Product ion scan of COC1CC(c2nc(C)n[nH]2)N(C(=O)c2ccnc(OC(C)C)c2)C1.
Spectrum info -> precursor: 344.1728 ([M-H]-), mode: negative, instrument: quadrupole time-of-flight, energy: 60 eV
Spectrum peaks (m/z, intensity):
strong (>30%): 94.030 [C5H4NO-] 106.041 [C5H4N3-] 119.026 [C6H3N2O-] 120.057 [C6H6N3-] 147.068
medium (5-30%): 93.021 108.058 [C5H6N3-] 122.073 [C6H8N3-] 132.056 136.078 [C8H10NO-] 137.034 147.020
